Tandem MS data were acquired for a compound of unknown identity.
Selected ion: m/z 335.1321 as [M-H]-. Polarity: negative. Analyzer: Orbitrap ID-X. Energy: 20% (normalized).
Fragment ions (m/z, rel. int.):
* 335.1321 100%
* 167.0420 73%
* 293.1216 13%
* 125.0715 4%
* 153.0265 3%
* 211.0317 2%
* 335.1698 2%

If [M-H]- is correct, the neutral compound is 335.1321 + 1.0073 = 336.1394 Da.
Taking C16H18F2N4O2 from the 30 candidates at 5 ppm (-1.2 ppm error, RDBE 9).
The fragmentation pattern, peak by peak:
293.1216 C14H15F2N4O-, loss of ketene (C2H2O)
167.0420 C8H5F2N2-, loss of C8H12N2O2
153.0265 C7H3F2N2-, loss of C9H14N2O2
125.0715 C6H9N2O-, loss of C10H8F2N2O
Cleaved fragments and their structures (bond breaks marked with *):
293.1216 *N1CCC(NC(=O)Cn2cnc3cc(F)c(F)cc32)CC1
167.0420 *Cn1cnc2cc(F)c(F)cc21
153.0265 *n1cnc2cc(F)c(F)cc21
Match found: C16H18F2N4O2 / Fc1cc2c(cc1F)ncn2CC(=O)NC1CCN(C(C)=O)CC1
Some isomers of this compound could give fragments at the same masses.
